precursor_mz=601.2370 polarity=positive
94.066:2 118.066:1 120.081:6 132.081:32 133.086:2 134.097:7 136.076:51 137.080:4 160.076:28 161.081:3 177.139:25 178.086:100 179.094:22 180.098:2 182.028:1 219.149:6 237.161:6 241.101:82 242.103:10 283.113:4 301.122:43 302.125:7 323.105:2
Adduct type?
[2M+H]+
Monoisotopic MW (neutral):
300.1144
Write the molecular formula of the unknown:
C13H20N2O4S
Composition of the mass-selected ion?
C26H41N4O8S2+
In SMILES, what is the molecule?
CCN(C)S(=O)(=O)Nc1ccc(C(C)CC(=O)O)cc1
MS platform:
Bruker timsTOF Pro 2
Energy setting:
40 eV
CCS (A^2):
224.7
